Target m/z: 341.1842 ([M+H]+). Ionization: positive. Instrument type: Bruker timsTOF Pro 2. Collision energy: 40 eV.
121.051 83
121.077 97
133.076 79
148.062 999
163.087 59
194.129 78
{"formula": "C16H20N8O", "precursor_ion": "C16H21N8O+", "rdbe": "11", "groups": "lactam, pyrazole", "smiles": "CN1C(=O)CCC(CNc2ccc3nncn3n2)C1c1cnn(C)c1"}
